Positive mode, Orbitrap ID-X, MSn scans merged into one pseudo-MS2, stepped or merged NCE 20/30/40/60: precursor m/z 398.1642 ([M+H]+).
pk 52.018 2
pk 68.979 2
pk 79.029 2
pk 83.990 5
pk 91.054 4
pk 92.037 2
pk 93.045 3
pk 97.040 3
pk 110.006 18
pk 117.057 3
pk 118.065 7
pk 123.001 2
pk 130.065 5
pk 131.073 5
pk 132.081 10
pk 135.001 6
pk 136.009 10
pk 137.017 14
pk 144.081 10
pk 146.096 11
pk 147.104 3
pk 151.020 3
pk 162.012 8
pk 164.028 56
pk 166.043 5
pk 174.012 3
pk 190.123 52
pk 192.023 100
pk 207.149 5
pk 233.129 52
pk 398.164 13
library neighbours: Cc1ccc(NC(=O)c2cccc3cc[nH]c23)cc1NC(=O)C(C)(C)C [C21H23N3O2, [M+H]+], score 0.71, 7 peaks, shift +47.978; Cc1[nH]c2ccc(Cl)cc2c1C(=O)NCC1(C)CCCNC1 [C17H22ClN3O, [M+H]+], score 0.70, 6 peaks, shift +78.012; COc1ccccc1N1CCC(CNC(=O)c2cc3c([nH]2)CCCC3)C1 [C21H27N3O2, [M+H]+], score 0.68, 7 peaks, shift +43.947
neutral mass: 397.1572
candidate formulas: C20H23N5O2S (-0.8 ppm), C13H26F3NO9 (+2.4 ppm), C18H28N3O3PS (-5.0 ppm); 53 CHNOPSFCl formulas within 5 ppm
formula: C20H23N5O2S
fragments: 233.129 C13H17N2O2+, 192.023 C8H6N3OS+, 190.123 C12H16NO+, 164.028 C7H6N3S+, 146.096 C10H12N+, 144.081 C10H10N+, 137.017 C6H5N2S+, 132.081 C9H10N+
smiles: CNc1c(C(=O)NCCc2ccccc2N2CCOCC2)sc2nccnc12
